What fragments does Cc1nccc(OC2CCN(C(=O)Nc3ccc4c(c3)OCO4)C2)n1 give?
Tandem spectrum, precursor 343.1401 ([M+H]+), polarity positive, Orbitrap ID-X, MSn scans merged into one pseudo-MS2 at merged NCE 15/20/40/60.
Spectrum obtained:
intense (over 30%): m/z 70.065; 233.092
moderate (5 to 30%): m/z 68.049; 70.029; 96.044; 111.055; 136.039; 343.140
faint (up to 5%): m/z 41.039; 42.034; 69.033; 206.092
